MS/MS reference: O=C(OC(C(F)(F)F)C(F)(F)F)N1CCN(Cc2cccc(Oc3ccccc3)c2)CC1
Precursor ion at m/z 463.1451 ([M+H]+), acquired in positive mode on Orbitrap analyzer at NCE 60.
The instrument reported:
strong (>30%): 183.0804
medium (5-30%): 129.0696 153.0697 154.0775 155.0853 165.0698 168.0569 182.0727
weak (<5%): 115.0540 181.0649
